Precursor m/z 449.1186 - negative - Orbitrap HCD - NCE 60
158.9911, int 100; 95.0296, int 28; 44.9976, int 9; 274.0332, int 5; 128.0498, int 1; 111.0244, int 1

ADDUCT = [M+HCOO]-
NEUTRAL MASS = 404.1206
FORMULA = C20H21FN2O4S
GROUPS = amide, sulfone, methoxy, benzene ring, indole, aryl fluoride
SMILES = COCCCNC(=O)Cn1cc(S(=O)(=O)c2ccc(F)cc2)c2ccccc21
